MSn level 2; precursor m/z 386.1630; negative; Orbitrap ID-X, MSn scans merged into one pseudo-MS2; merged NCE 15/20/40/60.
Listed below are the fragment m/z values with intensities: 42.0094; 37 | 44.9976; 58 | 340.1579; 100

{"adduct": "[M+HCOO]-", "formula": "C18H20FN5O", "smiles": "CCCn1nnnc1NCc1ccccc1OCc1ccc(F)cc1"}
